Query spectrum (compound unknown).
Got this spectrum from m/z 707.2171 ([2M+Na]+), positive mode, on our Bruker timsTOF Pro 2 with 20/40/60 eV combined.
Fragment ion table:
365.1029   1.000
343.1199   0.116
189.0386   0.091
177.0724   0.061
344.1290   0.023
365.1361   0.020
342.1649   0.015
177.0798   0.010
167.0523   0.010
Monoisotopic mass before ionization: 342.1128
Which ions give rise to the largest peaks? 189.0386 C6H6N4NaO2+
Peak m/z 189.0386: C6H6N4NaO2+
Which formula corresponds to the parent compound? C17H15FN4O3
Any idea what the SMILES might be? Cc1c(C(C)NC(=O)c2nccnc2C(N)=O)oc2ccc(F)cc12
Which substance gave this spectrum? N2-[1-(5-fluoro-3-methyl-1-benzofuran-2-yl)ethyl]pyrazine-2,3-dicarboxamide
